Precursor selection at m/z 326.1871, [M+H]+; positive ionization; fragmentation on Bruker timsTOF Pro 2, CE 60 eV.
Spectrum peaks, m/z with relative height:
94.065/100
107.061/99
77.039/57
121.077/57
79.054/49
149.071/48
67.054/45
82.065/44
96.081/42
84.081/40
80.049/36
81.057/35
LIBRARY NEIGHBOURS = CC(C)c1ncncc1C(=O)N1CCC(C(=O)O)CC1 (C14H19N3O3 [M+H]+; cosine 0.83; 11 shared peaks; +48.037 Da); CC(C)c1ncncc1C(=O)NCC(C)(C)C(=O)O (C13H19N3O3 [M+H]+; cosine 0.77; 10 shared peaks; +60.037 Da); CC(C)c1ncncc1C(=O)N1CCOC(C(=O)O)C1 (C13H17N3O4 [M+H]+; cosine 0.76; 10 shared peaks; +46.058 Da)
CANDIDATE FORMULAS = C14H26F3N3S (-0.4 ppm), C16H24FN3O3 (-1.1 ppm), C19H23N3O2 (+2.4 ppm), C9H21F2N9O2 (+3.7 ppm), C15H29ClFNO3 (-6.7 ppm); 28 CHNOPSFCl formulas within 10 ppm
FORMULA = C19H23N3O2
SMILES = CC(C)c1ncncc1C(=O)N1CCC(Oc2ccccc2)CC1
NAME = 5-(4-phenoxypiperidine-1-carbonyl)-4-(propan-2-yl)pyrimidine
